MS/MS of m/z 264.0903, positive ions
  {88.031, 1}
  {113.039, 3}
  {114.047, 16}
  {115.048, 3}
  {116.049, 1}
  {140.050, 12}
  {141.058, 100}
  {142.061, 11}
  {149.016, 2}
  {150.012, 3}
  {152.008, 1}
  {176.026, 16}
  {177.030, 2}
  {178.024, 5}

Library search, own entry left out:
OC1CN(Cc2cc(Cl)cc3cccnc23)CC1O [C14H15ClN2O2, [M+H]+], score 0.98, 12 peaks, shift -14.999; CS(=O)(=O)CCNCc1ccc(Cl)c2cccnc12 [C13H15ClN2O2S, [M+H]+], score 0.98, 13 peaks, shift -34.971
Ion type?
[M+H]+
State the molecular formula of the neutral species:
C13H14ClN3O
Formula, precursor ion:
C13H15ClN3O+
Top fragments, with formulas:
176.026 C10H7ClN+, 141.058 C10H7N+, 140.050 C10H6N+
Q: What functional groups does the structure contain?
amide, secondary amine, benzene ring, pyridine, aryl chloride
What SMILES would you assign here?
c1ccc2c(Cl)ccc(CNCCC(N)=O)c2n1
Which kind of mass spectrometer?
Bruker timsTOF Pro 2
Which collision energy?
60 eV
Collision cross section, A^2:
158.0
